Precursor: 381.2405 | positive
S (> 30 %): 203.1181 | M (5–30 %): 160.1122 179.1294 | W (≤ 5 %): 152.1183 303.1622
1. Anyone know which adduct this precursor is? [M+H]+
2. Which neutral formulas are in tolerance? C19H37ClO5 (+0.7 ppm), C23H31F3O (+1.4 ppm), C21H28N6O (+2.0 ppm), C15H30F2N6O3 (-4.0 ppm); 21 CHNOPSFCl formulas within 5 ppm
3. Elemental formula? C21H28N6O
4. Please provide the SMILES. Cc1nccc(N2CCN(C(=O)NC3CCCN(c4ccccc4)C3)CC2)n1
5. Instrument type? Orbitrap ID-X
6. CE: NCE 30%
